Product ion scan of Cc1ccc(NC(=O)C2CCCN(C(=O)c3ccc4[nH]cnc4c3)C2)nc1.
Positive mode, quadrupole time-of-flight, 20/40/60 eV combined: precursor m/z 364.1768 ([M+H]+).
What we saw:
strong (>30%): 117.0451 [C7H5N2+] 145.0401 [C8H5N2O+] 364.1778 [C20H22N5O2+]
medium (5-30%): 90.0341 [C6H4N+] 109.0761 [C6H9N2+] 256.1087 [C14H14N3O2+]
weak (<5%): 202.1342 [C12H16N3+] 220.1441 [C12H18N3O+]
